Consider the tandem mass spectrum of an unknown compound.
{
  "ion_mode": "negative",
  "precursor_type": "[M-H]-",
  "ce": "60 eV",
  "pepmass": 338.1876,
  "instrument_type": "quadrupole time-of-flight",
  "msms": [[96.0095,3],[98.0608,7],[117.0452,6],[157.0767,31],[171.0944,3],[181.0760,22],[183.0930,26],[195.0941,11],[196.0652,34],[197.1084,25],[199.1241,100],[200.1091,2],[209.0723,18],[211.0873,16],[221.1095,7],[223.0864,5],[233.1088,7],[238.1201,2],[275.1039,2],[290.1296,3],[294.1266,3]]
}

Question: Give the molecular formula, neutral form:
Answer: C20H25N3O2
Question: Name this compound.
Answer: 1-ethyl-N-[2-methyl-3-(propan-2-yl)quinolin-4-yl]-5-oxopyrrolidine-3-carboxamide
Question: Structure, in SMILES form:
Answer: CCN1CC(C(=O)Nc2c(C(C)C)c(C)nc3ccccc23)CC1=O
